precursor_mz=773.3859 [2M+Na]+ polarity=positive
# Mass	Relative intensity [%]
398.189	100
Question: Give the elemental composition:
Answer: C20H29N3O2S
Question: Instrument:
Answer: Bruker timsTOF Pro 2
Question: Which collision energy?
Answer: 60 eV
Question: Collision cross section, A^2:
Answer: 276.7
